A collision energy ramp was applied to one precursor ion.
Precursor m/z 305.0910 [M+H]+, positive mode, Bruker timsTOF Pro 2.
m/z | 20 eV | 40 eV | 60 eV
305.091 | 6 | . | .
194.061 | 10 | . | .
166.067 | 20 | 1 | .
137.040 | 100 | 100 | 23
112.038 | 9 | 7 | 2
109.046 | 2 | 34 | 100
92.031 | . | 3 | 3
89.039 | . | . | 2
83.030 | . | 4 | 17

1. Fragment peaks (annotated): 166.067 C9H9FNO+, 137.040 C8H6FO+
2. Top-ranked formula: C13H12F4N2O2
3. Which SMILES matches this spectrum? Cc1cc(F)cc(C(=O)N2CC(=O)N(CC(F)(F)F)C2)c1
4. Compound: 1-(3-fluoro-5-methylbenzoyl)-3-(2,2,2-trifluoroethyl)imidazolidin-4-one
